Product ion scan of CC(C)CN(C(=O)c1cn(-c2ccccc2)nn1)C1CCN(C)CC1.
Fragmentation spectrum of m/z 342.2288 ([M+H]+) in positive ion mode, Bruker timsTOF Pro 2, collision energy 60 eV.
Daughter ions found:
# low abundance
91.0540
# less abundant
70.0656, 96.0810, 83.0732, 118.0650, 116.0498, 144.0453
# abundant
98.0970
